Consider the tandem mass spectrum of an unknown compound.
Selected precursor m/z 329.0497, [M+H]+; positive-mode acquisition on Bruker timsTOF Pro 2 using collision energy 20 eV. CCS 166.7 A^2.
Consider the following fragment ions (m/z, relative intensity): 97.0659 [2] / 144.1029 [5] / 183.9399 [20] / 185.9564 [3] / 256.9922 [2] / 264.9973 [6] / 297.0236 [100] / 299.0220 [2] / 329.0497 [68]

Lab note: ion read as [M+H]+, so M = 329.0497 - 1.0073 = 328.0424 Da.
Elemental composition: C13H17BrN2O3, +0.5 ppm, RDBE 6.
So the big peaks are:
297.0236 C12H14BrN2O2+, loss of methanol (CH4O)
264.9973 C11H10BrN2O+, loss of C2H8O2
183.9399 C6H3BrNO+, loss of C7H15NO2
144.1029 C7H14NO2+, loss of C6H4BrNO
The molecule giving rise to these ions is COCC1CC(OC)CN1C(=O)c1cncc(Br)c1 (C13H17BrN2O3).
